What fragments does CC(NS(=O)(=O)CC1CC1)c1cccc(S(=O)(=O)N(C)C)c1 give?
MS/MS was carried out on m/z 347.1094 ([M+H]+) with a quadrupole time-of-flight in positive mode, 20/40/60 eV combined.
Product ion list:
       m/z  abundance assignment
================================
   347.110         26 C14H23N2O4S2+
   275.053         82 C10H15N2O3S2+
   212.075        100 C10H14NO2S+
   169.032         28   C8H9O2S+
   105.070         64      C8H9+
   103.055         39      C8H7+
    79.055         18      C6H7+
    77.039         25      C6H5+
